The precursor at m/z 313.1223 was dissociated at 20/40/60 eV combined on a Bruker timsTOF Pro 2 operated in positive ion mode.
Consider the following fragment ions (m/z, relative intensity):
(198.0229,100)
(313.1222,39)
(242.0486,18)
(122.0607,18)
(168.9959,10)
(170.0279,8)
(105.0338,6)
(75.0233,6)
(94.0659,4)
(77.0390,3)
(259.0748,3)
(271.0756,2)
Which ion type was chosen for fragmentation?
[M+H]+
State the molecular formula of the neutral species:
C14H20N2O4S
Proposed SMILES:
O=C(c1cccc(S(=O)(=O)NC)c1)N1CCOC(CC)C1
